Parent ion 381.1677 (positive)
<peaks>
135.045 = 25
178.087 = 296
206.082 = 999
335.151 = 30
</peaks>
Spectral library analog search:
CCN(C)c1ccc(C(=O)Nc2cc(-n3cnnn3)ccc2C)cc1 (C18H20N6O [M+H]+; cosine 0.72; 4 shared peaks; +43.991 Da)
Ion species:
[M+H]+
Assigned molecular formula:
C19H20N6O3
Deduced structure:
Cc1nnnn1-c1cccc(NC(=O)c2ccccc2OCC(=O)N(C)C)c1
MS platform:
Bruker timsTOF Pro 2
Collision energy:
20 eV
CCS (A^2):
199.3
